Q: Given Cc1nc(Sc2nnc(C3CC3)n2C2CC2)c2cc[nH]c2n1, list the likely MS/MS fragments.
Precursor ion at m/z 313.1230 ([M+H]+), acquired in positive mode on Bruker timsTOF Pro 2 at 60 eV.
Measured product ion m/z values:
| m/z | rel. int. | ion |
|---|---|---|
| 64.0189 | 8 |  |
| 77.0397 | 5 |  |
| 79.0299 | 8 |  |
| 91.0299 | 46 | C5H3N2+ |
| 92.0377 | 42 | C5H4N2+ |
| 95.0610 | 4 |  |
| 104.0503 | 6 |  |
| 105.0454 | 58 | C6H5N2+ |
| 106.0419 | 32 |  |
| 120.0566 | 7 | C6H6N3+ |
| 132.0563 | 100 | C7H6N3+ |
| 135.0013 | 5 | C6H3N2S+ |
| 137.0173 | 5 | C6H5N2S+ |
| 162.0122 | 6 | C7H4N3S+ |
| 163.0204 | 6 | C7H5N3S+ |
| 165.0361 | 20 | C7H7N3S+ |
